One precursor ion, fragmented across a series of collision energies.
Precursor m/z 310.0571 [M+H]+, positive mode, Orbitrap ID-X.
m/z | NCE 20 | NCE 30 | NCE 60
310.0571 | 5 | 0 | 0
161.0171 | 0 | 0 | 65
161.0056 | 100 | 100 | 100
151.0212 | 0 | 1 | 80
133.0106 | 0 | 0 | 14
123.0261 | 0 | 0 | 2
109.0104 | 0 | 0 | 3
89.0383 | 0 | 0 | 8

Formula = C14H15NO3S2
Smiles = CS(=O)(=O)C1CCN(C(=O)c2ccc3sccc3c2)C1
